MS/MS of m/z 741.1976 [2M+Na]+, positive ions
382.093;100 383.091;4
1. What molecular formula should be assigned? C18H18ClN3O3
2. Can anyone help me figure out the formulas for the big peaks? 382.093 C18H18ClN3NaO3+
3. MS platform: Bruker timsTOF Pro 2
4. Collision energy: 40 eV
5. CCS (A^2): 260.7
